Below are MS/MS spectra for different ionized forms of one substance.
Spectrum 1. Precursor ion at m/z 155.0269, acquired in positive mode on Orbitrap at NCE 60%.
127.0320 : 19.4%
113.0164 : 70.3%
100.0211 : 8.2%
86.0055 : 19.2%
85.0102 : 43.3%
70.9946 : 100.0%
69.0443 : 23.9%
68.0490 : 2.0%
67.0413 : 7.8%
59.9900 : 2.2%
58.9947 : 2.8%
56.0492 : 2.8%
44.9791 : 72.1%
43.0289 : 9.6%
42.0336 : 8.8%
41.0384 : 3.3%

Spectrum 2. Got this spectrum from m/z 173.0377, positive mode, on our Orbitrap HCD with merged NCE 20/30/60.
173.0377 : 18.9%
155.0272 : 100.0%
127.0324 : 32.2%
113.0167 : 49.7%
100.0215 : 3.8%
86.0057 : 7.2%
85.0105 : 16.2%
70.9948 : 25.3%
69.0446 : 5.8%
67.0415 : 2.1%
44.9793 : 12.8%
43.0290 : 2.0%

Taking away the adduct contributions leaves 172.0302 from 155.0269 as [M+H-H2O]+; 172.0304 from 173.0377 as [M+H]+.
Formula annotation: C6H8N2O2S
For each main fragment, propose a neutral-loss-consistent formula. from the [M+H-H2O]+ precursor, 127.0320 C5H7N2S+, 113.0164 C4H5N2S+, 100.0211 C4H6NS+, 86.0055 C3H4NS+, 41.0384 C3H5+
Inferred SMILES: n1c(CCC(=O)O)csc1N
